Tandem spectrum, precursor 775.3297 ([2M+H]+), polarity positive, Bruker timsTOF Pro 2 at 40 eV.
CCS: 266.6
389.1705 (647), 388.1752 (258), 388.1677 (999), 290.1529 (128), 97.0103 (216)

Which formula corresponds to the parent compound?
C20H25N3O3S
Determine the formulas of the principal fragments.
97.0103 C5H5S+
SMILES:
NC(=O)COc1ccc(C(=O)NCC2CCN(Cc3cccs3)CC2)cc1
